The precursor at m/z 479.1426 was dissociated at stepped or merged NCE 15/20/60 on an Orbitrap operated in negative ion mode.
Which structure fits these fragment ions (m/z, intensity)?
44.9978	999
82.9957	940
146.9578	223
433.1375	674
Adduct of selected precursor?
[M+HCOO]-
Exact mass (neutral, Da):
434.1446
What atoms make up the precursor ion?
C21H27N4O5S2-
Assigned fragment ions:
433.1375 C20H25N4O3S2-, 146.9578 C4H3O2S2-, 82.9957 C4H3S-
Formula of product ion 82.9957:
C4H3S-
Which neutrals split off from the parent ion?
CH2O2 (formic acid from the adduct) to 433.1375
Determine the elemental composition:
C20H26N4O3S2
Sum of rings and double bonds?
10
Can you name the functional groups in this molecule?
amide, sulfonamide, pyridine, piperidine, thiophene
Structure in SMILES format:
N1(S(=O)(=O)c2cccs2)CCCCC1C(=O)NC1CCN(c2ccccn2)CC1
